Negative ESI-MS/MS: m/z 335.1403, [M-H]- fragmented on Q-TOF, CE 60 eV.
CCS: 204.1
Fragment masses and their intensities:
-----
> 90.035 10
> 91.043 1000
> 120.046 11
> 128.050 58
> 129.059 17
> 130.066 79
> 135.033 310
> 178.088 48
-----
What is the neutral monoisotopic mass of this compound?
336.1474
What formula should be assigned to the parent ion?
C20H19N2O3-
Single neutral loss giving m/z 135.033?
C13H14NO
Formula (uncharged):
C20H20N2O3
How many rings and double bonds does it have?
12
Identify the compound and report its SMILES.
CCCOC(=O)c1ccc(NC(=O)Cc2c[nH]c3ccccc23)cc1
Title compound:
propyl 4-[2-(1H-indol-3-yl)acetamido]benzoate
